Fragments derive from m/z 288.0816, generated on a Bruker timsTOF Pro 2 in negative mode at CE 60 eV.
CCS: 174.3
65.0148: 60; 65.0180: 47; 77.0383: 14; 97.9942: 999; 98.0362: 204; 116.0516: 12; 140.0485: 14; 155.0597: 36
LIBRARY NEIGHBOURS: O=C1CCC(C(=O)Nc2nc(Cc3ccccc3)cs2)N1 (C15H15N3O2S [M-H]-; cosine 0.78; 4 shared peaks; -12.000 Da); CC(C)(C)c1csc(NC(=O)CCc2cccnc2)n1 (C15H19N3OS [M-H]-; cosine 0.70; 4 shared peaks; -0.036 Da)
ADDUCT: [M-H]-
NEUTRAL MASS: 289.0885
FORMULA: C14H15N3O2S
SMILES: CC(=O)NCC(=O)Nc1nc(Cc2ccccc2)cs1
